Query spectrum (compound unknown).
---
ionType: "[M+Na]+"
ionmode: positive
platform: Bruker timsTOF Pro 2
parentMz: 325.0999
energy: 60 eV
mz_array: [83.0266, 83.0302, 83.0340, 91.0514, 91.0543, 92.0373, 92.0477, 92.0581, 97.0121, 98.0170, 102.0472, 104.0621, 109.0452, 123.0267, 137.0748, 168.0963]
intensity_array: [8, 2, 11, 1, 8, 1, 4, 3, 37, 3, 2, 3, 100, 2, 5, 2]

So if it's [M+Na]+, the molecule itself is 325.0999 - 22.9892 = 302.1107 Da.
47 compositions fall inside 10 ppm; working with C13H19FN2O3S (+2.1 ppm; RDBE 5).
Can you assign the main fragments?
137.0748 C4H13N2OS+, loss of C9H6FNaO2
109.0452 C7H6F+, loss of C6H13N2NaO3S; fluorobenzyl
92.0477 C4H7NNa+, loss of C9H12FNO3S
91.0543 C7H7+, loss of C6H12FN2NaO3S; benzyl/tropylium
Possible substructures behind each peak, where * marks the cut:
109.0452 *Cc1ccccc1F
91.0543 *Cc1ccccc1*
Result: N-ethyl-2-[N-ethyl(2-fluorophenyl)methanesulfonamido]acetamide | C13H19FN2O3S | C(C)N(CC(=O)NCC)S(=O)(=O)Cc1ccccc1F
